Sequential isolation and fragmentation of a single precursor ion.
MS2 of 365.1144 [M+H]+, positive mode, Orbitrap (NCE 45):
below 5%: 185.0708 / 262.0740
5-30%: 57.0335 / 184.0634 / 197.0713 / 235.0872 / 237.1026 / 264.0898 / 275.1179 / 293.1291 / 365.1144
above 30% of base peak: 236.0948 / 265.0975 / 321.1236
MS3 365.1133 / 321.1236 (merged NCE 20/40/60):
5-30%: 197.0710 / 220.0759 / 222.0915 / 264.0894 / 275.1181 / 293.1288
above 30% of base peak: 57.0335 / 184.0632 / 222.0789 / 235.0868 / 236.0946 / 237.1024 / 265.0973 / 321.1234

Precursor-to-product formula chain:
C20H17N2O5+, minus CO2 gives C19H17N2O3+
1. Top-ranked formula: C20H16N2O5
2. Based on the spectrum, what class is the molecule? Alkaloids and derivatives / Camptothecins
3. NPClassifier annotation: Alkaloids > Tryptophan alkaloids > Pyrroloquinoline alkaloids
4. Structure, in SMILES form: CCC1(O)C(=O)OCc2c1cc1n(c2=O)Cc2cc3cc(O)ccc3nc2-1
5. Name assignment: 10-Hydroxycamptothecin
6. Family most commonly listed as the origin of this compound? Nyssaceae
